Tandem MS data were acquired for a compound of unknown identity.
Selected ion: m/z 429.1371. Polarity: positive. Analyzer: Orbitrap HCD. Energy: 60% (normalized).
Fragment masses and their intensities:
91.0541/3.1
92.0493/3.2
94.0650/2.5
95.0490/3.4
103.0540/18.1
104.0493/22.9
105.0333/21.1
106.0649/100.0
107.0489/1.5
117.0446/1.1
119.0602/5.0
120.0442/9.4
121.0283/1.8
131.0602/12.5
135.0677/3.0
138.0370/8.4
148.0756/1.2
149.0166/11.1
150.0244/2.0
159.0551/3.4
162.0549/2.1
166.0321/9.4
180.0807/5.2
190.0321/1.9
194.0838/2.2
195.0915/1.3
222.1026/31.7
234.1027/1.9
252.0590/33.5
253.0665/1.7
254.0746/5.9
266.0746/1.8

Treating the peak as [M+H]+ leaves a neutral of 429.1371 - 1.0073 = 428.1298 Da.
Against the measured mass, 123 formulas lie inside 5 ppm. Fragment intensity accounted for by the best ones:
C19H20F4N4OS +1.0 ppm, 99%
C14H18F2N10O2S -1.1 ppm, 100%
C24H20N4O2S -2.0 ppm, 100%
Equal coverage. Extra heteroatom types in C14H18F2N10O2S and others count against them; C24H20N4O2S stands (-2.0 ppm, RDBE 17).
Subformula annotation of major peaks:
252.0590 C14H10N3S+, loss of C10H11NO2
222.1026 C14H12N3+, loss of C10H9NO2S
166.0321 C8H8NOS+, loss of C16H13N3O
138.0370 C7H8NS+, loss of C17H13N3O2
120.0442 C7H6NO+, loss of C17H15N3OS
106.0649 C7H8N+, loss of C17H13N3O2S
105.0333 C7H5O+, loss of C17H16N4OS; benzoyl
104.0493 C7H6N+, loss of C17H15N3O2S
103.0540 C8H7+, loss of C16H14N4O2S
Structure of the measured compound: N-(4-{[(4,5-diphenyl-4H-1,2,4-triazol-3-yl)sulfanyl]acetyl}phenyl)acetamide, C24H20N4O2S, CC(=O)Nc1ccc(C(=O)CSc2nnc(-c3ccccc3)n2-c2ccccc2)cc1.
